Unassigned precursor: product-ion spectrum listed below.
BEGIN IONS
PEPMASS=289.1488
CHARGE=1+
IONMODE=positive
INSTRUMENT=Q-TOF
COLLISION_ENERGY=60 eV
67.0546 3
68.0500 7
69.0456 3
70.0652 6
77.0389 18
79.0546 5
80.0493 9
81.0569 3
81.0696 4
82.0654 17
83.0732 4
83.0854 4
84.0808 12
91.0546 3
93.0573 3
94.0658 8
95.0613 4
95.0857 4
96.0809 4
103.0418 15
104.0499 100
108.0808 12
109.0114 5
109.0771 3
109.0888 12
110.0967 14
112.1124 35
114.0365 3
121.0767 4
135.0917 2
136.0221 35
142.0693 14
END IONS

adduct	[M+H]+
precursor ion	C15H21N4S+
fragments	112.1124 C7H14N+; 110.0967 C7H12N+; 108.0808 C7H10N+; 82.0654 C5H8N+; 77.0389 C6H5+
diagnostic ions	84.0808 = tetrahydropyridinium (piperidine type); 77.0389 = phenyl
formula	C15H20N4S
groups	primary amine, aniline nitrogen, benzene ring, piperidine
smiles	NCCC1CCCN(c2nc(-c3ccccc3)ns2)C1
